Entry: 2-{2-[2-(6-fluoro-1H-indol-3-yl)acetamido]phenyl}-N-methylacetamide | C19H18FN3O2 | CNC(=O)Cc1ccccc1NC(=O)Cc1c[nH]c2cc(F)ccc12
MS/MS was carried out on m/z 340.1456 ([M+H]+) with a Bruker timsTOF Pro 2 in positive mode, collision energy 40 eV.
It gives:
176.0506	7	C10H7FNO+
148.0560	100	C9H7FN+
147.0918	4	C9H11N2+
134.0604	9	C8H8NO+
106.0654	17	C7H8N+
CCS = 181.0
